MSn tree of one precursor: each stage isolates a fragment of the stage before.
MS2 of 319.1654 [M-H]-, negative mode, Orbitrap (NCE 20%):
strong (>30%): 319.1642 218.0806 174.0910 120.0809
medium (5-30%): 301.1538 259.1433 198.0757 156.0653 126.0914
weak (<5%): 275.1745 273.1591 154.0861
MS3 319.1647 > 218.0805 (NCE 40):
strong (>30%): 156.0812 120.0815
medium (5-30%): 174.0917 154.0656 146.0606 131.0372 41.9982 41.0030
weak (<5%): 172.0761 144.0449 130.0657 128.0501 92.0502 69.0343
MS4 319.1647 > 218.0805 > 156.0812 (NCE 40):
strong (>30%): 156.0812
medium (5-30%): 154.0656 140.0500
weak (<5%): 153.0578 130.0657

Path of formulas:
C17H23N2O4- -(C5H11NO)-> C12H12NO3- -(CH2O3)-> C11H10N-
Identify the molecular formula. C17H24N2O4. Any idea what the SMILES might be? CCc1ccccc1NC(=O)CC(NCC1CCCO1)C(=O)O. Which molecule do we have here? 4-(2-ethylanilino)-4-oxo-2-(oxolan-2-ylmethylamino)butanoic acid.
